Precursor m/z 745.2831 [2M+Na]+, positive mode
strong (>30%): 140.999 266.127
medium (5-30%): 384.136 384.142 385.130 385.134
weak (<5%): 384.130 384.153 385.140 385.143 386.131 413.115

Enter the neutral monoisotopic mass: 361.1460. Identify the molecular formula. C18H23N3O3S. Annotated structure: Cc1cccc(CCC(=O)Nc2cc(C)nn2C2CCS(=O)(=O)C2)c1. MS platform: Bruker timsTOF Pro 2. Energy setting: 60 eV. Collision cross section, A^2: 260.1.
